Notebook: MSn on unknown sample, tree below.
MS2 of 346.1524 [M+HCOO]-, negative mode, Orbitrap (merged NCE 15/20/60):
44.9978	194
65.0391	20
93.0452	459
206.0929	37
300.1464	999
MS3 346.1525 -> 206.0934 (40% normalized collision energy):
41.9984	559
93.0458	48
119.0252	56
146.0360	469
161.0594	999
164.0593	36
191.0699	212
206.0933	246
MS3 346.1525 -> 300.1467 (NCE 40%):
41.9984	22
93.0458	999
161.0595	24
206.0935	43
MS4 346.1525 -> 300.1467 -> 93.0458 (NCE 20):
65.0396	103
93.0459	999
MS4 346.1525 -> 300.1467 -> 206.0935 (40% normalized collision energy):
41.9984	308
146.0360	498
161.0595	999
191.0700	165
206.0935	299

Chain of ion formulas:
C16H20N5O4- -(C6H8N2O2)-> C10H12N3O2-
C16H20N5O4- -(CH2O2)-> C15H18N5O2- -(C10H13N3O2)-> C5H5N2-
C16H20N5O4- -(CH2O2)-> C15H18N5O2- -(C5H6N2)-> C10H12N3O2-
From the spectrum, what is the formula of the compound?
C15H19N5O2
Please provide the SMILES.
Cc1nnccc1C(=O)NCC1(c2cnn(C)c2)CCCO1
